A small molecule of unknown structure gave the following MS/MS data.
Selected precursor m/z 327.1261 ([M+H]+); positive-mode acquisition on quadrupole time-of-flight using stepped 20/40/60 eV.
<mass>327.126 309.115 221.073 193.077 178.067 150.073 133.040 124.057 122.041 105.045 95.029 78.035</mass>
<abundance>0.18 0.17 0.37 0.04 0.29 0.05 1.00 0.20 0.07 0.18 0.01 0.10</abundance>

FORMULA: C17H15FN4O2
GROUPS: amide; lactam; nitrile; benzene ring; aryl fluoride
NAME: 4-cyano-N-[1-(2-fluorophenyl)-2-oxopyrrolidin-3-yl]-1-methyl-1H-pyrrole-2-carboxamide
SMILES: Cn1cc(C#N)cc1C(=O)NC1CCN(c2ccccc2F)C1=O
